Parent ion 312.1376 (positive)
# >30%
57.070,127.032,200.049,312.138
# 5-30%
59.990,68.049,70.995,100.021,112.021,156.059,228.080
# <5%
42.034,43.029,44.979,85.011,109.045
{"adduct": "[M+H]+", "neutral_mass": "311.1304", "candidate_formulas": "C14H21N3O3S (-0.1 ppm), C12H23FNO5P (+1.7 ppm), C15H14FN7 (+2.7 ppm), C11H22FN3O4S (-3.8 ppm), C9H16F3N7O2 (-4.6 ppm); 16 CHNOPSFCl formulas within 5 ppm", "formula": "C14H21N3O3S", "fragments": "200.049 C7H10N3O2S+, 127.032 C5H7N2S+, 57.070 C4H9+", "smiles": "CCOC(=O)N1CCc2nc(NC(=O)C(C)(C)C)sc2C1", "instrument": "Orbitrap ID-X, MSn scans merged into one pseudo-MS2", "collision_energy": "merged NCE 20/40/45/60"}
